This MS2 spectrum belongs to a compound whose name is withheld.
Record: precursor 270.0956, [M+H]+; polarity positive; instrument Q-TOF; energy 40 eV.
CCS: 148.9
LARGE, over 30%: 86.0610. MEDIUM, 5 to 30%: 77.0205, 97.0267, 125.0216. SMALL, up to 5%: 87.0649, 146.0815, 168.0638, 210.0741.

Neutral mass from [M+H]+: 270.0956 - 1.0073 = 269.0883 Da.
Formula: C10H14F3NO4, +3.1 ppm, RDBE 3 (one of 20 candidates at 10 ppm).
How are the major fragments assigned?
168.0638 C6H9F3NO+, loss of C4H6O3
125.0216 C4H4F3O+, loss of C6H11NO3
97.0267 C3H4F3+, loss of C7H11NO4
86.0610 C4H8NO+, loss of C6H7F3O3
77.0205 C3H3F2+, loss of C7H12FNO4
The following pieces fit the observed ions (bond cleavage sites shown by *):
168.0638 *CCN(*)C(=O)CCC(F)(F)F
125.0216 *C(=O)CCC(F)(F)F
97.0267 *CCC(F)(F)F
86.0610 *C1COCCN1*
Answer: C10H14F3NO4, O=C(O)CC1COCCN1C(=O)CCC(F)(F)F
